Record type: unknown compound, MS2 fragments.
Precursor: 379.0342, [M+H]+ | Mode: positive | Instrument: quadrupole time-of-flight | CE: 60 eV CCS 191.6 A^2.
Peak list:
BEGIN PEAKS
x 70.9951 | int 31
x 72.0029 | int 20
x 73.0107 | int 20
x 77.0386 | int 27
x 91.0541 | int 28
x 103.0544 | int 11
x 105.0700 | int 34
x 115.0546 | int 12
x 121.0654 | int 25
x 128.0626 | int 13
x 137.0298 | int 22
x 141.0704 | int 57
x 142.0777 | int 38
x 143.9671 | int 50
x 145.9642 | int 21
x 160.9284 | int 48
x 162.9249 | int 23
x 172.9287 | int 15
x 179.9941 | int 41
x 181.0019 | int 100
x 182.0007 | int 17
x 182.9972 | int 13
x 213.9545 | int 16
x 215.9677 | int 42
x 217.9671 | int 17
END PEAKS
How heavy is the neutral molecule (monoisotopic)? 378.0263. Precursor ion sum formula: C17H16ClN2O2S2+. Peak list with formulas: 179.9941 C8H6NS2+, 105.0700 C8H9+, 91.0541 C7H7+. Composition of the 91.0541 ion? C7H7+. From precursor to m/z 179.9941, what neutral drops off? C9H10ClNO2. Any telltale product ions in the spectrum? 91.0541 = benzyl/tropylium; 77.0386 = phenyl. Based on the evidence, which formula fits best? C17H15ClN2O2S2. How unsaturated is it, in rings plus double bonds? 11. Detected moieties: amide, alcohol, benzene ring, thiophene, thiazole, aryl chloride. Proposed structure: Cc1nc(-c2ccc(Cl)s2)sc1C(=O)NCc1cccc(CO)c1.
